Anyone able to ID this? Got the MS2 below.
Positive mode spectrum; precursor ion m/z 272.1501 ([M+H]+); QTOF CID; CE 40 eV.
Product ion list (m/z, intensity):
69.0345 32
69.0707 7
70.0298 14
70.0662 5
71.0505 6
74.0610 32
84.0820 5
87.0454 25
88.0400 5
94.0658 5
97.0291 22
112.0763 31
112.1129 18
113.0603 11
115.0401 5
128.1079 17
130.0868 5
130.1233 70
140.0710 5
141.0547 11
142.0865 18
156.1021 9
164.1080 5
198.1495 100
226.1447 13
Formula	C13H21NO5
Smiles	CC(C)C1CN(C(=O)C2CCC(C(=O)O)O2)CCO1
